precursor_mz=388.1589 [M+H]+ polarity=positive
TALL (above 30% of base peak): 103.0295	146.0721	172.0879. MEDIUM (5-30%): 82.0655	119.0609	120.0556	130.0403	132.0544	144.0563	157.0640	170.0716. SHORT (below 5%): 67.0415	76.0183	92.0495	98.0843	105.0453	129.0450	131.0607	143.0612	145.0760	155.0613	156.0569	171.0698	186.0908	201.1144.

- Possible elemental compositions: C13H24ClF6N3O (+1.1 ppm), C19H19F2N5O2 (+2.4 ppm), C17H25NO9 (-3.4 ppm), C19H24F3NO2S (+9.4 ppm); 95 CHNOPSFCl formulas within 10 ppm
- Which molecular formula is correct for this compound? C19H19F2N5O2
- Calculated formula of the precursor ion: C19H20F2N5O2+
- Structural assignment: C1CN(CC(=O)Nc2ccccc2OC(F)F)CCN1c1cc(C#N)ccn1
- What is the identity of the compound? 2-[4-(4-cyanopyridin-2-yl)piperazin-1-yl]-N-[2-(difluoromethoxy)phenyl]acetamide
- MS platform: Bruker timsTOF Pro 2
- CE: 60 eV
- CCS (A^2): 198.4
